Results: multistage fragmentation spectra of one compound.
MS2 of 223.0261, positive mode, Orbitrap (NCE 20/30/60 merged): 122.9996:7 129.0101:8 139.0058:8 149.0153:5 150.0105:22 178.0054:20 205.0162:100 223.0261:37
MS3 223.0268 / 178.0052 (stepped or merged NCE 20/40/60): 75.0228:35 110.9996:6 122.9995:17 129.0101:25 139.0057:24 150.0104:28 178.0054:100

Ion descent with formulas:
C10H8ClN2O2+, minus CH3NO gives C9H5ClNO+
Adduct: [M+H]+
Formula: C10H7ClN2O2
Smiles: O=C(O)c1cn[nH]c1-c1ccc(Cl)cc1
